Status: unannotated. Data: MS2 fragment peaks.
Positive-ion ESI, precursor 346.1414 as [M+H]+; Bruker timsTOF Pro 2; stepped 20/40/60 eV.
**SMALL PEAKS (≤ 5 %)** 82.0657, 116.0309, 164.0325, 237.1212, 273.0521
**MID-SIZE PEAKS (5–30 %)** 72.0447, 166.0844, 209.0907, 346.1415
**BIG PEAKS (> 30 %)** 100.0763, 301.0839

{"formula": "C12H22F3N3O3S", "smiles": "CCN(CC)C(=O)N1CC(C(F)(F)F)C(S(=O)(=O)N(C)C)C1"}
